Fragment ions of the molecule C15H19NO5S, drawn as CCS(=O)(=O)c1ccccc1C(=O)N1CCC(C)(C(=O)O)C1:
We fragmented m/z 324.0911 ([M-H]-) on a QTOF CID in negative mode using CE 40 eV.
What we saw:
**low [0-5%]** 77.0393, 93.0351, 139.9945, 146.0627
**mid [5-30%]** 63.9622, 120.0446, 128.0717, 188.1080, 195.0117
**high [30-100%]** 93.0015, 141.0015, 169.0328
CCS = 187.4
